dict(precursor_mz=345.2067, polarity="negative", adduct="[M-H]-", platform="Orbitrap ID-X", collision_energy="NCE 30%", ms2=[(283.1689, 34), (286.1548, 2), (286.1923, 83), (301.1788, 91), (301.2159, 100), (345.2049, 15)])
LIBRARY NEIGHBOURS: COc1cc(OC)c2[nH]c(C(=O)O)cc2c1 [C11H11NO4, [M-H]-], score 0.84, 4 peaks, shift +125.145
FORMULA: C21H30O4
FRAGMENTS: 301.2159 C20H29O2-, 301.1788 C19H25O3-, 286.1923 C19H26O2-, 283.1689 C19H23O2-
RDBE: 7
